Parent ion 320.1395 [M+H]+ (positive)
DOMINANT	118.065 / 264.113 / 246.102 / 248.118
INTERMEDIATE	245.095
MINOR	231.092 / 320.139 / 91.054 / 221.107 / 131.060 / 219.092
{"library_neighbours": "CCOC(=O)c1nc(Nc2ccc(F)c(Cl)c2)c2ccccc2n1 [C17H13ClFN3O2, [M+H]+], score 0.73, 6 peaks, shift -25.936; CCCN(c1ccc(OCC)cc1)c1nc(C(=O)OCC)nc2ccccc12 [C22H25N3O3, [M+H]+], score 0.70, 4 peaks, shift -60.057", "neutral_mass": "319.1321", "candidate_formulas": "C11H19ClFN7O (-0.4 ppm), C19H17N3O2 (+0.5 ppm), C13H23Cl2N5 (-2.6 ppm); 21 CHNOPSFCl formulas within 5 ppm", "formula": "C19H17N3O2", "precursor_ion": "C19H18N3O2+", "fragments": "264.113 C16H14N3O+; 248.118 C16H14N3+; 246.102 C16H12N3+; 231.092 C16H11N2+; 118.065 C8H8N+", "diagnostic_ions": "91.054 = benzyl/tropylium", "groups": "ester; aniline nitrogen; benzene ring; pyrimidine", "smiles": "c1(N2CCc3ccccc32)nc(C(=O)OCC)nc2ccccc12", "instrument": "Orbitrap ID-X", "collision_energy": "45% (normalized)"}
